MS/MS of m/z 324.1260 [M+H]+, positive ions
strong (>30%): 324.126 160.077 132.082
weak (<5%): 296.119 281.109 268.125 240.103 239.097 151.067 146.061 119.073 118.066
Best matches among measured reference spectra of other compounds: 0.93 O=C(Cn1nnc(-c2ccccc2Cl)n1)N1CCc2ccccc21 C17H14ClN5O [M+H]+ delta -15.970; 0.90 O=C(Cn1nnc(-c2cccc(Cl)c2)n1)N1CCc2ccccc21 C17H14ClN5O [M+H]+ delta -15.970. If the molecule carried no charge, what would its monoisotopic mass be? 323.1182. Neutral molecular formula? C17H14FN5O. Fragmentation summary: 160.077 C10H10NO+; 146.061 C9H8NO+. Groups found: amide; benzene ring; aryl fluoride. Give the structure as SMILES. O=C(Cn1nnc(-c2cccc(F)c2)n1)N1CCc2ccccc21. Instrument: Bruker timsTOF Pro 2. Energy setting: 20 eV. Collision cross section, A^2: 180.6.
